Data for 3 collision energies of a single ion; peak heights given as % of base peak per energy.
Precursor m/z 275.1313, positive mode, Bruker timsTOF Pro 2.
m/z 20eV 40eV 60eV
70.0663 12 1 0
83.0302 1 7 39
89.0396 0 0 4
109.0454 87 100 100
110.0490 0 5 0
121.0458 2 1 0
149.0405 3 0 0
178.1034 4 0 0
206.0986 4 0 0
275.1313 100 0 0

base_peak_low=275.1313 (C14H16FN4O+); base_peak_high=109.0454 (C7H6F+)
1. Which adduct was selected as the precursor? [M+H]+
2. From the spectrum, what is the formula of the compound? C14H15FN4O
3. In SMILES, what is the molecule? c1cnnn1CC(=O)N(Cc1ccc(F)cc1)C1CC1
4. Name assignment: N-cyclopropyl-N-[(4-fluorophenyl)methyl]-2-(1H-1,2,3-triazol-1-yl)acetamide
